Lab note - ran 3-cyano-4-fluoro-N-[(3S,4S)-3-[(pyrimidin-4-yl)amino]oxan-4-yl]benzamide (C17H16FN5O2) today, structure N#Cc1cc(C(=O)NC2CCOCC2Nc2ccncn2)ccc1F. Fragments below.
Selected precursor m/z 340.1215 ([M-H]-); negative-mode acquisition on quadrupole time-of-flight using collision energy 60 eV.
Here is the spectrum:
120.026|44 [C7H3FN-]
100.019|100 [C7H2N-]
94.041|13 [C4H4N3-]
93.045|4 [C5H5N2-]
74.004|39
CCS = 180.9
